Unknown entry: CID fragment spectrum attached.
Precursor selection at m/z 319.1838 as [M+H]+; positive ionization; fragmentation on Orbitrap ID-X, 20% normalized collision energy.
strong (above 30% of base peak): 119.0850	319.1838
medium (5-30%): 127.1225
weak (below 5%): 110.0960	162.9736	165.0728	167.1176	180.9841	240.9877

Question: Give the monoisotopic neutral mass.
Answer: 318.1766
Question: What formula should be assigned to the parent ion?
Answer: C18H27N2OS+
Question: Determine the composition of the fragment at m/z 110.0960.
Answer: C7H12N+
Question: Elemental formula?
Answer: C18H26N2OS
Question: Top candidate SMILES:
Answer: Cc1cc(C)cc(CSCC(=O)NN=C2CCCCCC2)c1
Question: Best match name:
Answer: N'-cycloheptylidene-2-[(3,5-dimethylbenzyl)sulfanyl]acetohydrazide
